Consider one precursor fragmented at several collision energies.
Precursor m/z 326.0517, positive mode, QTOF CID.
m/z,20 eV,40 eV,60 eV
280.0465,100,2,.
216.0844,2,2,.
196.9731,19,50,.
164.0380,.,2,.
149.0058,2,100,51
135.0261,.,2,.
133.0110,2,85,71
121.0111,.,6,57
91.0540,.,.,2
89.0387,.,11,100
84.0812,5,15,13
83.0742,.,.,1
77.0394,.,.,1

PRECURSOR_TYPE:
[M+H]+
Which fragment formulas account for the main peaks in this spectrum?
280.0465 C13H14NO2S2+; 196.9731 C8H5O2S2+; 133.0110 C8H5S+; 84.0812 C5H10N+
Give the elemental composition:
C14H15NO4S2
Compound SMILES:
O=C(O)C1CCCCN1S(=O)(=O)c1csc2ccccc12
